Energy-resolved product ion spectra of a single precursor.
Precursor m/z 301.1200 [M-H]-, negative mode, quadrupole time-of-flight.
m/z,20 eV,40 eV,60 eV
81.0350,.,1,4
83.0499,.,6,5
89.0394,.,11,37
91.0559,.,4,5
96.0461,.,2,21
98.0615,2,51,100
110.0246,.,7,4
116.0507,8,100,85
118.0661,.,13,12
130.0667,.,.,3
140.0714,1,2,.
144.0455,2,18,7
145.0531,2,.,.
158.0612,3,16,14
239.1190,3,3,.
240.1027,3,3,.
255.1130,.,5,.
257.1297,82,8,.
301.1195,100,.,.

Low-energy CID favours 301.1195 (C16H17N2O4-), whereas high-energy CID favours 98.0615 (C5H8NO-).
{"fragments": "257.1297 C15H17N2O2-, 158.0612 C10H8NO-, 144.0455 C9H6NO-, 118.0661 C8H8N-, 116.0507 C8H6N-, 98.0615 C5H8NO-, 96.0461 C5H6NO-, 89.0394 C7H5-", "formula": "C16H18N2O4", "name": "2-[2-(2-oxopiperidin-1-yl)acetyl]-2,3-dihydro-1H-isoindole-5-carboxylic acid", "smiles": "O=C(O)c1ccc2c(c1)CN(C(=O)CN1CCCCC1=O)C2"}
